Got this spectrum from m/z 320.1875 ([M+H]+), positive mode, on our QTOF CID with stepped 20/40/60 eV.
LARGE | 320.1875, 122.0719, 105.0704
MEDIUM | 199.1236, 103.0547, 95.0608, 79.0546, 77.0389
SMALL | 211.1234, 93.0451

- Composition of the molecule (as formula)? C19H21N5
- Compound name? 4-methyl-6-[1-(2-phenylethyl)-1H,4H,5H,6H,7H-imidazo[4,5-c]pyridin-5-yl]pyrimidine
- Structure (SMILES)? c1cccc(CCn2cnc3c2CCN(c2cc(C)ncn2)C3)c1
